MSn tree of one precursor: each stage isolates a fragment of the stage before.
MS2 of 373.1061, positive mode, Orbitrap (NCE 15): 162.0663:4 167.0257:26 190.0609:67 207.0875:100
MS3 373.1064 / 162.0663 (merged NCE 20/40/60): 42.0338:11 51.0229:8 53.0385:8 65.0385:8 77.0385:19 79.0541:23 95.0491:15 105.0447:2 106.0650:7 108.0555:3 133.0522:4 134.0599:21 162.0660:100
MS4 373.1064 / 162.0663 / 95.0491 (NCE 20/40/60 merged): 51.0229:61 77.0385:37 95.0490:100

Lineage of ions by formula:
C18H18ClN4O3+, minus C10H10ClNO2 gives C8H8N3O+
Question: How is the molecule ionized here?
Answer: [M+H]+
Question: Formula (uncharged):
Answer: C18H17ClN4O3
Question: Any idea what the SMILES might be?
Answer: Cc1nc2cc[nH]n2c(=O)c1CC(=O)NC1CCOc2c(Cl)cccc21
